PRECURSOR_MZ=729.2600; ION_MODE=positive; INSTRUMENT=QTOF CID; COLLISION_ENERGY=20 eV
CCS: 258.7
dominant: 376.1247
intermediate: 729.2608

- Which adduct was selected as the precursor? [2M+Na]+
- What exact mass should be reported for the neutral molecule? 353.1351
- Which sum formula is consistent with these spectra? C17H18F3N3O2
